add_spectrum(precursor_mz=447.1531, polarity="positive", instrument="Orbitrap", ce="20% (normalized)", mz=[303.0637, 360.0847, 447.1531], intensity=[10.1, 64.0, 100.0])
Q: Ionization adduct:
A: [M+H]+
Q: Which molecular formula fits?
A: C20H23ClN6O4
Q: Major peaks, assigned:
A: 360.0847 C16H15ClN5O3+, 303.0637 C14H12ClN4O2+
Q: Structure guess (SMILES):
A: Cn1c(=O)n(Cc2ccc(Cl)cc2)c(=O)c2c1nc(CN1CCOCC1)n2CC(N)=O
